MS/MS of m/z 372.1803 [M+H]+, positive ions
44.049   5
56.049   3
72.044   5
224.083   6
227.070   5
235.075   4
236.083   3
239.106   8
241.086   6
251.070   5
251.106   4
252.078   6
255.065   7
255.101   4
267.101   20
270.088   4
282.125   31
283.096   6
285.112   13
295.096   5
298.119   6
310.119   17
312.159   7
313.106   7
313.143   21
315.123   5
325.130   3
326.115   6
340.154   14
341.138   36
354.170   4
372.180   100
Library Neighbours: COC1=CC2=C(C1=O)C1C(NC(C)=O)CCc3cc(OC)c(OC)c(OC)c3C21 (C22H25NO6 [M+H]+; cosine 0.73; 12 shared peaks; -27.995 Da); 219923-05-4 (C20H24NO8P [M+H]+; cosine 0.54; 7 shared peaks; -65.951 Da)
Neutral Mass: 371.1733
Candidate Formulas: C21H25NO5 (-0.7 ppm), C12H27F2N7S2 (-1.9 ppm), C15H26N5O4P (+2.1 ppm), C14H22F5N5O (-3.8 ppm); 28 CHNOPSFCl formulas within 5 ppm
Formula: C21H25NO5
Np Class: Alkaloids; Tyrosine alkaloids; Phenethylisoquinoline alkaloids
Smiles: CNC1CCc2cc(OC)c(OC)c(OC)c2-c2ccc(OC)c(=O)cc21
Name: Demecolcine
Main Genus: Colchicum
Instrument: Orbitrap ID-X
Collision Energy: NCE 20/30/60 merged
